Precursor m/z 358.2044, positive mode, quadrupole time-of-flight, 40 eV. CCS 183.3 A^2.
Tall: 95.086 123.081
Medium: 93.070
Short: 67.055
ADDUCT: [M+H]+
FORMULA: C19H24FN5O
FRAGMENTS: 123.081 C8H11O+, 95.086 C7H11+
NAME: 5-(4-{bicyclo[4.1.0]heptane-1-carbonyl}-6-fluoro-6-methyl-1,4-diazepan-1-yl)pyrazine-2-carbonitrile
SMILES: CC1(F)CN(C(=O)C23CCCCC2C3)CCN(c2cnc(C#N)cn2)C1
